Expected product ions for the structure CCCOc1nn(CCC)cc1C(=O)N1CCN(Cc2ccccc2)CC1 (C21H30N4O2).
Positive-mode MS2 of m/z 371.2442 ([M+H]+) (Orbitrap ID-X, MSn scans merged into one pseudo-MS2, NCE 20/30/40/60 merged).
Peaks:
[40.0182,0.07] <C2H2N+>, [41.0386,0.03] <C3H5+>, [42.0100,0.03] <C2H2O+>, [43.0291,0.36], [53.0022,0.03] <C3HO+>, [55.0178,0.07] <C3H3O+>, [83.0239,0.02], [111.0188,1.00], [153.0657,0.73] <C7H9N2O2+>, [167.1179,0.03] <C9H15N2O+>, [195.1127,0.23] <C10H15N2O2+>, [371.2436,0.06] <C21H31N4O2+>
